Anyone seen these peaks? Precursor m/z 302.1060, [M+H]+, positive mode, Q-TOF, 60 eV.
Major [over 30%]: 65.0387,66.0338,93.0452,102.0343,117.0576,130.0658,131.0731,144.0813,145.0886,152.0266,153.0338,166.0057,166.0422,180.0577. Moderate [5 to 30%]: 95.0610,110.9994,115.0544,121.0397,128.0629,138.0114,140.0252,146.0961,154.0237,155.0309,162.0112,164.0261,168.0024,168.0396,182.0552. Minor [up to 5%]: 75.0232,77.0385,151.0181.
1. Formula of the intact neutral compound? C16H16ClN3O
2. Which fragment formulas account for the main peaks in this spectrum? 166.0057 C8H5ClNO+; 152.0266 C8H7ClN+; 93.0452 C5H5N2+
3. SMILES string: Cc1ccc(C(=O)N2CCCCc3cc(Cl)ccc32)nn1
